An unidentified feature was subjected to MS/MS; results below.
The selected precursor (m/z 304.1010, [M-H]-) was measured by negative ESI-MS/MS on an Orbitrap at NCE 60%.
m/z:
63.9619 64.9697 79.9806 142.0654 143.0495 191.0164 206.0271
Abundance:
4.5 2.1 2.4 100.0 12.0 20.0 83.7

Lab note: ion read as [M-H]-, so M = 304.1010 + 1.0073 = 305.1083 Da.
Against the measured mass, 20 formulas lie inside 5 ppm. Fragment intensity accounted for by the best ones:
C16H19NO3S -0.9 ppm, 100%
C7H21FN5O3PS -1.3 ppm, 100%
C14H13F2N5O -1.8 ppm, 96%
C10H20N5O2PS +2.4 ppm, 100%
C9H16FN7O2S +4.1 ppm, 100%
Fragment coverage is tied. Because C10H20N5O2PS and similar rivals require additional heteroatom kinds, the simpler C16H19NO3S is chosen (-0.9 ppm; RDBE 8).
Fragment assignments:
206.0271 C10H8NO2S-, loss of C6H10O
191.0164 C10H7O2S-, loss of C6H11NO
63.9619 O2S-, loss of C16H18NO
Substructures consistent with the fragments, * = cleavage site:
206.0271 *NS(=O)(=O)c1ccc2ccccc2c1
191.0164 *S(=O)(=O)c1ccc2ccccc2c1
Compound: O=S(=O)(NCC1(O)CCCC1)c1ccc2ccccc2c1; Formula: C16H19NO3S
